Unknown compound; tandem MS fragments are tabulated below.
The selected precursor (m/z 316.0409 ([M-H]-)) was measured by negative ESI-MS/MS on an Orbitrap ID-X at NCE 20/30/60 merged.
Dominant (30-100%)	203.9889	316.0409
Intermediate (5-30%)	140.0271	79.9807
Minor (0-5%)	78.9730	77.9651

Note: [M-H]- assumed; M = 316.0409 + 1.0073 = 317.0482 Da.
Searched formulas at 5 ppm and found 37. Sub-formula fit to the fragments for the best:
C11H12FN3O5S 0.0 ppm, 100%
C13H16ClNO4S -2.1 ppm, 100%
C14H11N3O4S +3.6 ppm, 100%
Tied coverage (C13H16ClNO4S / C14H11N3O4S). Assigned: C13H16ClNO4S | -2.1 ppm | RDBE 6
With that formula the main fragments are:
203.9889 C7H7ClNO2S-, loss of C6H8O2
79.9807 H2NO2S-, loss of C13H13ClO2
78.9730 HNO2S-, loss of C13H14ClO2
77.9651 NO2S-, loss of C13H15ClO2
Proposed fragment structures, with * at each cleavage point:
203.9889 *NS(=O)(=O)c1ccc(Cl)cc1C
79.9807 *NS(*)(=O)=O
78.9730 *NS(*)(=O)=O
77.9651 *NS(*)(=O)=O
Note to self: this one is Cc1cc(Cl)ccc1S(=O)(=O)NCC1(C(=O)O)CCC1, C13H16ClNO4S.
